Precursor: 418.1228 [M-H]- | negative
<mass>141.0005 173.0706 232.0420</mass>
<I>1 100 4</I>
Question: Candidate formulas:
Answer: C21H23F2N3S2 (-0.2 ppm), C23H21N3O3S (-0.7 ppm), C16H21N9OS2 (-2.3 ppm), C16H24ClFN5O3P (+2.7 ppm), C13H30N3O6PS2 (-3.1 ppm); 90 CHNOPSFCl formulas within 5 ppm
Question: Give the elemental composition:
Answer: C23H21N3O3S
Question: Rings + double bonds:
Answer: 15
Question: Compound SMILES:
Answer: O=C(Cc1c[nH]c2ccccc12)NCC(c1cccnc1)S(=O)(=O)c1ccccc1
Question: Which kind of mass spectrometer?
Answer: Orbitrap ID-X
Question: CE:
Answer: 20% (normalized)
